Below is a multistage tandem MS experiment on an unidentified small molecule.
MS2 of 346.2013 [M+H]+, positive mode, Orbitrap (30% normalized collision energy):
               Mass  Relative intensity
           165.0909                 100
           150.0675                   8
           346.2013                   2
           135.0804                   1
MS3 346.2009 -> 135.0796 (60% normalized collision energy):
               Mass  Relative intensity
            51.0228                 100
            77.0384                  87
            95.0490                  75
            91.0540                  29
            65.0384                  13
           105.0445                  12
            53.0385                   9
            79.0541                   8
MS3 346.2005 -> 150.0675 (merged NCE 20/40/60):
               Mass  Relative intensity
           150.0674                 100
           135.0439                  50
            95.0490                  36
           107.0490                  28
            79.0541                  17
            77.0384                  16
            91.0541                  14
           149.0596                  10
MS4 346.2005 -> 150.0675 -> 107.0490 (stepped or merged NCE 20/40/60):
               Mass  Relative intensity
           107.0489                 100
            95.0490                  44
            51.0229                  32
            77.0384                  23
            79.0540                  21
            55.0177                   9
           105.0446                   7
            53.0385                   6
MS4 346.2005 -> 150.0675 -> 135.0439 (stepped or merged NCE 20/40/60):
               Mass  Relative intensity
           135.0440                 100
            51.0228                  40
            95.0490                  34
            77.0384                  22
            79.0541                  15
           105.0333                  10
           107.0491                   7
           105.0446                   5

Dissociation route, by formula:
C20H28NO4+ -(C11H17NO3)-> C9H11O+
C20H28NO4+ -(C11H18NO2)-> C9H10O2+ -(C2H3O)-> C7H7O+
C20H28NO4+ -(C11H18NO2)-> C9H10O2+ -(CH3)-> C8H7O2+
Formula:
C20H27NO4
Please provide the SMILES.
c1c(CCNCC(O)COc2cccc(C)c2)ccc(OC)c1OC
What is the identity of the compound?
Bevantolol
